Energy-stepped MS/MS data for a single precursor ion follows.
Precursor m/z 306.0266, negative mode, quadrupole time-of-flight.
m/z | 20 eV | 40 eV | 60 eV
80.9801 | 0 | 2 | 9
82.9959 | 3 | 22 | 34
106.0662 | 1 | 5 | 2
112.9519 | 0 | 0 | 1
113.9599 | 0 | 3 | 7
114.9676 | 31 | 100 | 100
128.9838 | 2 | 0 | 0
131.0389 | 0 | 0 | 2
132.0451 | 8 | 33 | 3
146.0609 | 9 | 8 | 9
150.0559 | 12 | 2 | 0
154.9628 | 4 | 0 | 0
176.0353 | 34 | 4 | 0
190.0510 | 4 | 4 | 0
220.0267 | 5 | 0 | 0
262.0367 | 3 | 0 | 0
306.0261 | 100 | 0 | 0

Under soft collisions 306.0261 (C14H12NO3S2-) leads; under hard collisions 114.9676 (C4H3S2-) leads.
1. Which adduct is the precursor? [M-H]-
2. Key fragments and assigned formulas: 176.0353 C9H6NO3-, 150.0559 C8H8NO2-, 132.0451 C8H6NO-, 114.9676 C4H3S2-, 82.9959 C4H3S-
3. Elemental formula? C14H13NO3S2
4. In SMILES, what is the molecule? Cc1cc(C(=O)O)ccc1NC(=O)CSc1cccs1
5. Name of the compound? 3-methyl-4-[2-(thiophen-2-ylsulfanyl)acetamido]benzoic acid
